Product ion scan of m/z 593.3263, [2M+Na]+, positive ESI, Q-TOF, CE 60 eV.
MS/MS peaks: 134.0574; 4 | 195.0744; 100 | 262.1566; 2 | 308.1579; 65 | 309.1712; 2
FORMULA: C13H23N3O4
FRAGMENTS: 308.1579 C13H23N3NaO4+, 134.0574 C6H9NNaO+
RDBE: 4
GROUPS: carboxylic acid; amide; urea; piperidine
NAME: (2S,3S)-2-[(1-carbamoylpiperidin-3-yl)formamido]-3-methylpentanoic acid
SMILES: CCC(C)C(NC(=O)C1CCCN(C(N)=O)C1)C(=O)O
